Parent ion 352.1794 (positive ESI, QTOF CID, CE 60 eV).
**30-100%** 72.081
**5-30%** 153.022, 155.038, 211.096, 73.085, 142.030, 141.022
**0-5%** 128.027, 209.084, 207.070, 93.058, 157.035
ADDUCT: [M+H]+
NEUTRAL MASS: 351.1714
PRECURSOR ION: C18H27ClN3O2+
FRAGMENTS: 155.038 C7H8ClN2+, 153.022 C7H6ClN2+, 141.022 C6H6ClN2+, 128.027 C6H7ClN+, 72.081 C4H10N+
DIAGNOSTIC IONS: 72.081 = valine immonium
FORMULA: C18H26ClN3O2
RDBE: 7
GROUPS: amide; aniline nitrogen; benzene ring; piperidine; aryl chloride
NAME: N-[5-chloro-2-(piperidin-1-yl)phenyl]-2-acetamido-3-methylbutanamide
SMILES: CC(=O)NC(C(=O)Nc1cc(Cl)ccc1N1CCCCC1)C(C)C
